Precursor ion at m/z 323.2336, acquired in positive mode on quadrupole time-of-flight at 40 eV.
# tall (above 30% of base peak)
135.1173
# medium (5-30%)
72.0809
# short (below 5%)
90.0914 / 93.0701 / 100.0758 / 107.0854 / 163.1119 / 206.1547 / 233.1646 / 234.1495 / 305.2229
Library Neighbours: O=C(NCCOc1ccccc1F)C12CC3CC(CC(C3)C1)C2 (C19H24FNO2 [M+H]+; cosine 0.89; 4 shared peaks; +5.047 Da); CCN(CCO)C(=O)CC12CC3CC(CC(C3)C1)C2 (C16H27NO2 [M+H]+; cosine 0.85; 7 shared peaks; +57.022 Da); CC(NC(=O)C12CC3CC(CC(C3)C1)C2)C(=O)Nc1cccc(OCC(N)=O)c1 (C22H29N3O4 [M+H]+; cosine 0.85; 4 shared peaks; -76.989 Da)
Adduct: [M+H]+
Formula: C18H30N2O3
Fragments: 233.1646 C14H21N2O+; 206.1547 C13H20NO+; 163.1119 C11H15O+; 135.1173 C10H15+; 72.0809 C4H10N+
Groups: amide, alcohol
Smiles: C(=O)(NC(C)(C)CO)C(C)NC(=O)C12CC3CC(CC(C3)C1)C2
